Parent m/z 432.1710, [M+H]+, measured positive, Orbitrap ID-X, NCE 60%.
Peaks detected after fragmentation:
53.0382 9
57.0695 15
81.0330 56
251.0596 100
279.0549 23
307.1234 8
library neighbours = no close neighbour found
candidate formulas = C16H32F2N3O2PS2 (-1.0 ppm), C12H27ClFN9O3S (+1.6 ppm), C20H25N5O4S (+2.3 ppm); 82 CHNOPSFCl formulas within 5 ppm
formula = C20H25N5O4S
precursor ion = C20H26N5O4S+
fragments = 279.0549 C11H11N4O3S+; 251.0596 C10H11N4O2S+; 81.0330 C5H5O+
diagnostic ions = 57.0695 = butyl cation
smiles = N(Cc1ccco1)C(=O)CSc1nc(CC(C)(C)C)nc2c1c(=O)n(C)c(=O)n2C
